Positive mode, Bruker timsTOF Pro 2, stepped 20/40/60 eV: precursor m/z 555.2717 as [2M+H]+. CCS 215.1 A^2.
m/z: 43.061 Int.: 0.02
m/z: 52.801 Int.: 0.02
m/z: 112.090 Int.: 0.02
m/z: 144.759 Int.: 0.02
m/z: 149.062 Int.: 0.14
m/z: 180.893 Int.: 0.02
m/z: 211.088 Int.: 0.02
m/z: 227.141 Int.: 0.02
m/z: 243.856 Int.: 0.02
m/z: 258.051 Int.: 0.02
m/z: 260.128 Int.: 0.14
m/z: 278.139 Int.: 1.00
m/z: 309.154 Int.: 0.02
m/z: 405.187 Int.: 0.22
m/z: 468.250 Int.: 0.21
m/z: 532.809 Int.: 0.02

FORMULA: C15H19NO4
FRAGMENTS: 278.139 C15H20NO4+; 260.128 C15H18NO3+; 149.062 C9H9O2+
SMILES: O(C)Cc1ccc(C(=O)N2CCCC(C(=O)O)C2)cc1
